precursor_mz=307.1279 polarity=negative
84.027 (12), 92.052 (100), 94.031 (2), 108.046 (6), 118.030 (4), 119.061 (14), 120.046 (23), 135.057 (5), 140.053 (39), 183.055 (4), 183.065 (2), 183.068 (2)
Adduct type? [M-H]-
Which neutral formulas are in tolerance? C15H23ClF2O2 (-0.9 ppm), C13H19F3N2O3 (+1.3 ppm), C14H26FO2PS (-7.6 ppm); 33 CHNOPSFCl formulas within 10 ppm
So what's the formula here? C13H19F3N2O3
Determine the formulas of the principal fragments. 120.046 C7H6NO-; 119.061 C7H7N2-; 118.030 C7H4NO-; 108.046 C6H6NO-
Which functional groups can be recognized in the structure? amide; lactam; alcohol; trifluoromethyl
SMILES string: CC1(O)CC(NC(=O)C2CCCN(CC(F)(F)F)C2=O)C1
MS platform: Bruker timsTOF Pro 2
Collision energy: 60 eV
CCS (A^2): 169.0
